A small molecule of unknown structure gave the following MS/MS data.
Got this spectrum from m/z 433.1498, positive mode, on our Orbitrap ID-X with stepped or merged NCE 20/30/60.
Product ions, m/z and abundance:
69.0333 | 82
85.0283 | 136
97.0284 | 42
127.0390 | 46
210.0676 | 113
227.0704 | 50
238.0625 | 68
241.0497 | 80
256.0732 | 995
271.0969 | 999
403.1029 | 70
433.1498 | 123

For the [M+H]+ case the neutral comes to 433.1498 - 1.0073 = 432.1425 Da.
Accurate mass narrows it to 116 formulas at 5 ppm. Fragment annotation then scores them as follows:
C18H21ClN8O3 0.0 ppm, 100%
C23H28O4S2 -0.9 ppm, 100%
C22H24O9 +1.1 ppm, 100%
Rather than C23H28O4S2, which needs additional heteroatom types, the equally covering C22H24O9 is selected (+1.1 ppm, RDBE 11).
Annotated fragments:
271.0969 C16H15O4+, loss of an anhydrohexose (C6H10O5)
256.0732 C15H12O4+, loss of C7H13O5
210.0676 C14H10O2+, loss of C8H15O7
85.0283 C4H5O2+, loss of C18H20O7
69.0333 C4H5O+, loss of C18H20O8
Biosynthetic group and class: Polyketides > Polycyclic aromatic polyketides > Anthraquinones and anthrones
The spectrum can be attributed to Homonataloin B, C22H24O9, COc1c(O)ccc2c1C(=O)c1c(O)cc(C)cc1C2C1OC(CO)C(O)C(O)C1O.
